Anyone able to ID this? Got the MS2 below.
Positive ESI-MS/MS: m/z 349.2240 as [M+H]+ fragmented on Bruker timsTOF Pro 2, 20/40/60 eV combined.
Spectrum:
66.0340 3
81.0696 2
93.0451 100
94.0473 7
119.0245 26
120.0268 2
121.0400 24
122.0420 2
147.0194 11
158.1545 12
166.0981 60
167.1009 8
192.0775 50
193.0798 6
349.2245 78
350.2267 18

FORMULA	C18H28N4O3
SMILES	CC(C)C1OCCCC1CNC(=O)Nc1ccnc(C(=O)N(C)C)c1
